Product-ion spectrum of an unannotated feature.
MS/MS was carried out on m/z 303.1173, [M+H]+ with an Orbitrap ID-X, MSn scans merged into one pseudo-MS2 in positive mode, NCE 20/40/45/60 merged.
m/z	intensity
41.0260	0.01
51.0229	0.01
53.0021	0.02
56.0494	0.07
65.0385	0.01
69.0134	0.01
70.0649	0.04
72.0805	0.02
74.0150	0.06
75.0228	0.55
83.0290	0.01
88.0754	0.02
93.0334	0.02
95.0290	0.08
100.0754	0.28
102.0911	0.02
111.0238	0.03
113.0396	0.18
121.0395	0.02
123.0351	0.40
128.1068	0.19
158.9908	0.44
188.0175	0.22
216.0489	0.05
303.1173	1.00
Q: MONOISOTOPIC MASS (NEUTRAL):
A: 302.1100
Q: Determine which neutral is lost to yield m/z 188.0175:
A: C6H13NO
Q: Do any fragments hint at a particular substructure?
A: 100.0754 = methylene-morpholinium
Q: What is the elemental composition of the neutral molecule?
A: C13H19FN2O3S
Q: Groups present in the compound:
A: tertiary amine, sulfonamide, benzene ring, morpholine, aryl fluoride
Q: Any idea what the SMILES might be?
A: O=S(=O)(NCCCN1CCOCC1)c1ccccc1F
